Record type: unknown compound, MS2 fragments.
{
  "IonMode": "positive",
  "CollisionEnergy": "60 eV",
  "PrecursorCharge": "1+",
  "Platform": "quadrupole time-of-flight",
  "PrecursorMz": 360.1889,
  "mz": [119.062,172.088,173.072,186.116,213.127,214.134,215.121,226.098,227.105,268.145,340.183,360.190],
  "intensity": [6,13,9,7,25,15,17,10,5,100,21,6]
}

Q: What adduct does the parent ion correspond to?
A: [M+H]+
Q: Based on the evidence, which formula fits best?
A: C20H23F2N3O
Q: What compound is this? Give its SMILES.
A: O=C(Nc1ccc(-c2ncc3n2CCCC3)cc1)C1CCC(F)(F)CC1
Q: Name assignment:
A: 4,4-difluoro-N-(4-{5H,6H,7H,8H-imidazo[1,5-a]pyridin-3-yl}phenyl)cyclohexane-1-carboxamide
